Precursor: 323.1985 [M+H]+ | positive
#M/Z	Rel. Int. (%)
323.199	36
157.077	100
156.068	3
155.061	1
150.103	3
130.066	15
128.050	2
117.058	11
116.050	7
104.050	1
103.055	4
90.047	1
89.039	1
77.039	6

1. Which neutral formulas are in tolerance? C15H31O5P (+1.0 ppm), C18H22N6 (+2.0 ppm), C17H26N2O4 (+6.1 ppm), C12H27ClN6O2 (+8.8 ppm); 25 CHNOPSFCl formulas within 10 ppm
2. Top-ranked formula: C18H22N6
3. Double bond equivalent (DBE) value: 11
4. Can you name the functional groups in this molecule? secondary amine, benzene ring, pyrazole
5. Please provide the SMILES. n1c(CC)nn2c1CCC(NCc1ccn(-c3ccccc3)n1)C2
6. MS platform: Bruker timsTOF Pro 2
7. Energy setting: stepped 20/40/60 eV
8. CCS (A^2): 177.8
